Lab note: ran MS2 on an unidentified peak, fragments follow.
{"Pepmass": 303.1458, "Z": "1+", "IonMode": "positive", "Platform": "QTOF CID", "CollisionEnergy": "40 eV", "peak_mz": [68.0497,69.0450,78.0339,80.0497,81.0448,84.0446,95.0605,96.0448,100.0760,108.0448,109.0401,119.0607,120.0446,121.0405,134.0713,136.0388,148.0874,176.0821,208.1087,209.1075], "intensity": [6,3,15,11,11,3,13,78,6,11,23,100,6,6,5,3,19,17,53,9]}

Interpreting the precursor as [M+H]+ gives M = 303.1458 - 1.0073, i.e. 302.1385 Da.
Even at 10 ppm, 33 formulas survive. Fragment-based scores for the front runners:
C12H19FN4O4 -1.7 ppm, 96%
C15H18N4O3 +2.1 ppm, 100%
C13H23N2O4P -3.4 ppm, 99%
C9H19N8O2P +5.5 ppm, 98%
C10H16F2N8O -9.9 ppm, 100%
Rather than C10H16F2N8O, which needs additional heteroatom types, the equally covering C15H18N4O3 is selected (+2.1 ppm, RDBE 9).
Given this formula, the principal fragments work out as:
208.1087 C10H14N3O2+, loss of C5H5NO
176.0821 C9H10N3O+, loss of C6H9NO2
148.0874 C8H10N3+, loss of C7H9NO3
119.0607 C7H7N2+, loss of C8H12N2O3
96.0448 C5H6NO+, loss of C10H13N3O2
Substructures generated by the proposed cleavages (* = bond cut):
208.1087 *CC(=O)N1CC(OC)CC1c1ncc[nH]1
176.0821 *CC(=O)N1CC(*)CC1c1ncc[nH]1
96.0448 *Oc1cccnc1
Match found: C15H18N4O3 / COC1CC(c2ncc[nH]2)N(C(=O)COc2cccnc2)C1
